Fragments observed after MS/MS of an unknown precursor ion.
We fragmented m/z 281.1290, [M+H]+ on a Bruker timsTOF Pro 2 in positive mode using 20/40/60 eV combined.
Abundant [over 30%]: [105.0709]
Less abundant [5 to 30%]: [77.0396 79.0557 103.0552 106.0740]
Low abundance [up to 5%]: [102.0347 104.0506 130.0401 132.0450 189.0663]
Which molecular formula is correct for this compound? C17H16N2O2. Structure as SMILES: Cc1ccccc1CNC(=O)COc1ccc(C#N)cc1.
